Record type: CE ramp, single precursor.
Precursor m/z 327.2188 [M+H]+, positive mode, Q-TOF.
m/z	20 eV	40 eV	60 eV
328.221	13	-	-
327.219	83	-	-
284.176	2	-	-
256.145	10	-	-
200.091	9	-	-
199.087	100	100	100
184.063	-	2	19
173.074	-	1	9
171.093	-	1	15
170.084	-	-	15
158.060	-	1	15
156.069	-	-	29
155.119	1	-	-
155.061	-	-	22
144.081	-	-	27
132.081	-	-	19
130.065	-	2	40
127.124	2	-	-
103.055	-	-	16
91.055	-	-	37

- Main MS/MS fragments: 199.087 C12H11N2O+, 184.063 C11H8N2O+, 171.093 C11H11N2+, 170.084 C11H10N2+, 156.069 C10H8N2+, 155.061 C10H7N2+, 91.055 C7H7+
- Formula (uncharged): C19H26N4O
- Output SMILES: CCN1CCCN(C(=O)c2cnn(-c3ccccc3C)c2C)CC1
- Known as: 1-ethyl-4-[5-methyl-1-(2-methylphenyl)-1H-pyrazole-4-carbonyl]-1,4-diazepane
